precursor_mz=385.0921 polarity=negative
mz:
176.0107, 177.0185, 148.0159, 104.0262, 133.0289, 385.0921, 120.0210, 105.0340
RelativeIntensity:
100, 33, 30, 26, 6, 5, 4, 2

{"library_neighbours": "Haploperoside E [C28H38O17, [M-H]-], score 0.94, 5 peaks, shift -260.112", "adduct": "[M-H]-", "neutral_mass": "386.1002", "candidate_formulas": "C19H13F3N4O2 (+0.8 ppm), C22H15FN4S (-2.0 ppm), C20H18O8 (-2.0 ppm), C9H19F5N6OS2 (+3.1 ppm), C18H17F3O6 (+4.3 ppm); 89 CHNOPSFCl formulas within 5 ppm", "formula": "C20H18O8", "fragments": "177.0185 C9H5O4-; 176.0107 C9H4O4-; 148.0159 C8H4O3-; 133.0289 C8H5O2-; 104.0262 C7H4O-", "class": "Lignans, neolignans and related compounds / Coumarinolignans", "groups": "phenol; alcohol; methoxy; benzene ring", "smiles": "COc1cc(C2Oc3cc4oc(=O)ccc4cc3OC2CO)cc(OC)c1O", "name": "Moluccanin", "reported_from": "Aleurites moluccanus", "instrument": "Orbitrap ID-X", "collision_energy": "NCE 20/30/60 merged"}
